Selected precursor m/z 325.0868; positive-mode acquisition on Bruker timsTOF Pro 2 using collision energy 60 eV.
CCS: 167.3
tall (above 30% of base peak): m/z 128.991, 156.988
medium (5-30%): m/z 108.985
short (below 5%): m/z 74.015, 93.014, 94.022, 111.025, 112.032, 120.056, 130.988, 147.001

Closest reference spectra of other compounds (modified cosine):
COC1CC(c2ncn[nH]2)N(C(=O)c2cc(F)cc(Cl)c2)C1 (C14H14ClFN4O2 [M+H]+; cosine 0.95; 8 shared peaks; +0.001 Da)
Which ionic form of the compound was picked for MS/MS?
[M+H]+
Formula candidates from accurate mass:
C14H14ClFN4O2 (+1.8 ppm), C12H13FN6O2S (-2.9 ppm), C12H10F2N6O3 (+3.9 ppm), C12H16N6OS2 (-9.8 ppm); 83 CHNOPSFCl formulas within 10 ppm
What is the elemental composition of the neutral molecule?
C14H14ClFN4O2
Looking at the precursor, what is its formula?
C14H15ClFN4O2+
Which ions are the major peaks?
128.991 C6H3ClF+; 108.985 C6H2Cl+
Ring/double-bond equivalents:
9
Does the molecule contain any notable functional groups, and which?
amide; methoxy; benzene ring; pyrrolidine; aryl fluoride; aryl chloride
Canonical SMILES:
COC1CC(c2ncn[nH]2)N(C(=O)c2ccc(F)cc2Cl)C1
